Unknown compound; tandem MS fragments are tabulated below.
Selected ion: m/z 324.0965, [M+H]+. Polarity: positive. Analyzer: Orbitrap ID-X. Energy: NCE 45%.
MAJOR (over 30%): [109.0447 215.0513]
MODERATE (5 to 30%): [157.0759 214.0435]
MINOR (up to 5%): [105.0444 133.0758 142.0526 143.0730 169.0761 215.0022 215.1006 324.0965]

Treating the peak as [M+H]+ leaves a neutral of 324.0965 - 1.0073 = 323.0892 Da.
Of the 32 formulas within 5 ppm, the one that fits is C18H14FN3S (-0.1 ppm, RDBE 13).
So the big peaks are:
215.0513 C11H9N3S+, loss of C7H6F
214.0435 C11H8N3S+, loss of C7H7F
109.0447 C7H6F+, loss of C11H9N3S; fluorobenzyl
Substructure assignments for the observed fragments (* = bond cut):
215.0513 *Sc1nnc2cc(C)c3ccccc3n12
214.0435 *Sc1nnc2cc(C)c3ccccc3n12
109.0447 *Cc1ccccc1F
Best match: Cc1cc2nnc(SCc3ccccc3F)n2c2ccccc12 [C18H14FN3S]
